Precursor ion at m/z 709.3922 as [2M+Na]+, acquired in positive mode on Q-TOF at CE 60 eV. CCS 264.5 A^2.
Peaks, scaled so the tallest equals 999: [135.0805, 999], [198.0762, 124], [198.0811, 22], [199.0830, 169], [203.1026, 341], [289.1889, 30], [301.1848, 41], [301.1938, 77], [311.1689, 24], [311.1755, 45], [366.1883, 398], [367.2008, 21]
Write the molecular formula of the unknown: C18H25N5O2
Notes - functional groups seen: methoxy, benzene ring
Give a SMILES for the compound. COCc1ccc(Cn2nnnc2N2CCOCC3(CCC3)C2)cc1
